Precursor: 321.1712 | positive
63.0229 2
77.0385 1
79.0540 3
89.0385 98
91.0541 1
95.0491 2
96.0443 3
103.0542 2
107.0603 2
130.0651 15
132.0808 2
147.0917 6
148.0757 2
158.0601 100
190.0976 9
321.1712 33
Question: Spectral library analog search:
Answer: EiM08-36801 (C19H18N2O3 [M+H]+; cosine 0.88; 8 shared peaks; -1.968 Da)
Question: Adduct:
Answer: [M+H]+
Question: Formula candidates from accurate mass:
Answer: C11H22ClFN8 (-0.2 ppm), C19H20N4O (+0.7 ppm), C11H21F5N4O (+1.2 ppm), C16H21FN4O2 (-2.9 ppm), C14H20F4N4 (+4.7 ppm); 14 CHNOPSFCl formulas within 5 ppm
Question: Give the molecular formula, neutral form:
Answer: C19H20N4O
Question: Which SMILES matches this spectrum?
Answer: Cn1c(C(=O)NC2CCN(c3ccccn3)C2)cc2ccccc21
Question: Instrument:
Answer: Orbitrap ID-X, MSn scans merged into one pseudo-MS2
Question: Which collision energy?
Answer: NCE 20/30/40/60 merged
